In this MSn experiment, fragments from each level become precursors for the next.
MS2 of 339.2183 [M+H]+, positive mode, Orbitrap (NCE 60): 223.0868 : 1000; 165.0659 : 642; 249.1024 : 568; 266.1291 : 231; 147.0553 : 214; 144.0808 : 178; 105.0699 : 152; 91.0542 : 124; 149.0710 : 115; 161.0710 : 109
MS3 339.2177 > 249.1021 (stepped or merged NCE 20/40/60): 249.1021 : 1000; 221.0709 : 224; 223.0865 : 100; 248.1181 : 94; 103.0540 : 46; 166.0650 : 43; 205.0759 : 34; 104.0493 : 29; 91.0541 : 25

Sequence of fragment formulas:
C20H27N4O+ -(C4H14N2)-> C16H13N2O+
{"formula": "C20H26N4O", "name": "N,N-DIETHYL-2-(3-PHENYLPIPERAZIN-1-YL)PYRIDINE-3-CARBOXAMIDE", "smiles": "c1ccccc1C1CN(c2ncccc2C(=O)N(CC)CC)CCN1"}
